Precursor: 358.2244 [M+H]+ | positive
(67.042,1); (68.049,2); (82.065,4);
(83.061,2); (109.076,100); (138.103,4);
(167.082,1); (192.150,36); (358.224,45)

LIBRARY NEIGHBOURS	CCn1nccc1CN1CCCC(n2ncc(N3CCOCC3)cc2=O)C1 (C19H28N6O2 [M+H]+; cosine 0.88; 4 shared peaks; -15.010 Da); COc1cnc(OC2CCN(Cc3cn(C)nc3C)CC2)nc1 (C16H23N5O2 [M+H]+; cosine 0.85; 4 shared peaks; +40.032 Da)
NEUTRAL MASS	357.2165
FORMULA	C19H27N5O2
FRAGMENTS	192.150 C11H18N3+, 138.103 C7H12N3+, 109.076 C6H9N2+, 82.065 C5H8N+
SMILES	CN(C)C(=O)c1ccc(OC2CCN(CCc3cnn(C)c3)CC2)nc1
INSTRUMENT	Bruker timsTOF Pro 2
COLLISION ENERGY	20/40/60 eV combined
CCS	200.2
